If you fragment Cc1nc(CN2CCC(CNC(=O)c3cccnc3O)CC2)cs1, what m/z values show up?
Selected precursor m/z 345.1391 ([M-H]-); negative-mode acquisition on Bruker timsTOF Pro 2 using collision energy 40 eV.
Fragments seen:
|peak_mz|I|
|---:|---:|
|94.0292|76|
|150.0429|27|
|177.0667|8|
|189.0667|16|
|191.0819|3|
|232.1083|47|
|234.1254|16|
|345.1379|100|
